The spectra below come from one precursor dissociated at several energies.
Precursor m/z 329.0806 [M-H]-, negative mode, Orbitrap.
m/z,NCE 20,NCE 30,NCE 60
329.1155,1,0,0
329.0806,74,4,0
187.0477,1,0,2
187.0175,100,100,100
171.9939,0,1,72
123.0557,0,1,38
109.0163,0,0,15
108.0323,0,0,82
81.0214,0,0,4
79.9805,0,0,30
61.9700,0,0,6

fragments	187.0175 C6H7N2O3S-, 171.9939 C5H4N2O3S-, 109.0163 C5H3NO2-, 79.9805 H2NO2S-
formula	C13H18N2O6S
smiles	COc1cncc(S(=O)(=O)NCC2(C(=O)O)CCOCC2)c1
